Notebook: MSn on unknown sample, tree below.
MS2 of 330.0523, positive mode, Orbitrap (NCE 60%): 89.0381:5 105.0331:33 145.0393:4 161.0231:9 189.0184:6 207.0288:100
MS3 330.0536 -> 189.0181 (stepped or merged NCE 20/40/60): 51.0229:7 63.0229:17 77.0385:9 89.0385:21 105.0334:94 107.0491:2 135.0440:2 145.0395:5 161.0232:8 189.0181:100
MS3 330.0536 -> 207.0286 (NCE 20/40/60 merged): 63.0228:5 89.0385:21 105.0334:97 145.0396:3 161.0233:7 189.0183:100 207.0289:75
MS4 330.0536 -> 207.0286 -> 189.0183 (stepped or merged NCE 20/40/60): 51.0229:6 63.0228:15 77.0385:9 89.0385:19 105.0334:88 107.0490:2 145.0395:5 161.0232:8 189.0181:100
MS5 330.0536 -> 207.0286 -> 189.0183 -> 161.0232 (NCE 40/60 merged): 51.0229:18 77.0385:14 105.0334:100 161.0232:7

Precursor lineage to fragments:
C17H13ClNO4+ -(C7H8ClN)-> C10H5O4+
Question: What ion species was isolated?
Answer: [M+H]+
Question: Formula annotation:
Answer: C17H12ClNO4
Question: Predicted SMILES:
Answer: Cc1ccc(Cl)cc1NC(=O)c1cc2ccc(O)cc2oc1=O
